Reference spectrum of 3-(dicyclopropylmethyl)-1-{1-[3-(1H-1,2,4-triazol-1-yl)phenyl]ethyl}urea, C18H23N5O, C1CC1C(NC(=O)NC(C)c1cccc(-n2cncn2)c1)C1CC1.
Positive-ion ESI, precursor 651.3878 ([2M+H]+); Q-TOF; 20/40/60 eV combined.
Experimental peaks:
# intense (30-100%)
326.198
# moderate (5-30%)
95.086	112.113	215.093
# faint (0-5%)
155.119
CCS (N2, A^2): 251.9
